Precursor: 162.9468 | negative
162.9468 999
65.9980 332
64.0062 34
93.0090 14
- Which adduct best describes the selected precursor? [M-H]-
- Which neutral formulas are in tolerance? C3H2ClN2O2P (-1.0 ppm), C4H2Cl2N2O (-2.1 ppm)
- Composition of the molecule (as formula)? C4H2Cl2N2O
- Any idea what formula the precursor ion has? C4HCl2N2O-
- Translate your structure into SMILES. O=c1cc(Cl)[nH]nc1Cl
- Proposed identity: 3,6-Dichloropyridazin-4-ol
- Which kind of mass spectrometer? Orbitrap ID-X
- Collision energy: merged NCE 20/45/60
